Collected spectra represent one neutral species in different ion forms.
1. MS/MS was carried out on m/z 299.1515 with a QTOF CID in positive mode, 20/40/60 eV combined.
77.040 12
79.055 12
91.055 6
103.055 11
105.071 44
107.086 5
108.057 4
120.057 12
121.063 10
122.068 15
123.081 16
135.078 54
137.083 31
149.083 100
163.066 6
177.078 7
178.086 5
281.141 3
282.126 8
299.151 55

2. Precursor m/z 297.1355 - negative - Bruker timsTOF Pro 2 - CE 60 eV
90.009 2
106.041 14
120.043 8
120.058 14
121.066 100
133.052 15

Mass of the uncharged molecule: 298.1442 from 299.1515 as [M+H]+; 298.1428 from 297.1355 as [M-H]-.
1. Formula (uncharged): C16H18N4O2
2. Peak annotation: from the [M+H]+ precursor, 149.083 C7H9N4+; 137.083 C6H9N4+; 123.081 C8H11O+; 105.071 C8H9+; 77.040 C6H5+
3. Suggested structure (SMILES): Cc1cc(C)cc(OCC(=O)Nc2c(C#N)c(C)nn2C)c1
